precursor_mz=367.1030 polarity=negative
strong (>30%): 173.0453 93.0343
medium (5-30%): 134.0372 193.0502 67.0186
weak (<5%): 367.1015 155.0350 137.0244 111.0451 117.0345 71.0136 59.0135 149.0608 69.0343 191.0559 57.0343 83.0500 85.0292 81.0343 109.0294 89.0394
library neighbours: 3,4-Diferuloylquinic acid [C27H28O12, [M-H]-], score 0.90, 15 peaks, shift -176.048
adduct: [M-H]-
candidate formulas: C11H18F6N4OS (-0.7 ppm), C19H17FN4OS (-1.2 ppm), C17H20O9 (-1.2 ppm), C11H21N4O8P (+1.6 ppm); 62 CHNOPSFCl formulas within 5 ppm
formula: C17H20O9
fragments: 193.0502 C10H9O4-; 173.0453 C7H9O5-; 155.0350 C7H7O4-; 137.0244 C7H5O3-; 134.0372 C8H6O2-; 111.0451 C6H7O2-; 93.0343 C6H5O-; 67.0186 C4H3O-
class: Alcohols and polyols
np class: Shikimates and Phenylpropanoids / Phenylpropanoids (C6-C3)
smiles: O=C(C=Cc1ccc(O)c(OC)c1)OC1C(O)CC(O)(C(=O)O)CC1O
name: 4-Feruloylquinic acid
reported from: Coffea canephora, Coffea arabica
instrument: Orbitrap ID-X
collision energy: stepped or merged NCE 15/20/30/60
